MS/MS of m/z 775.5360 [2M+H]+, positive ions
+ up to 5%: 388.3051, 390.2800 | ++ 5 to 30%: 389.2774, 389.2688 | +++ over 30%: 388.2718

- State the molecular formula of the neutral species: C21H33N5O2
- Identify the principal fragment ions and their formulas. 388.2718 C21H34N5O2+
- MS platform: Bruker timsTOF Pro 2
- CE: 40 eV
- Collision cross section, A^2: 283.4
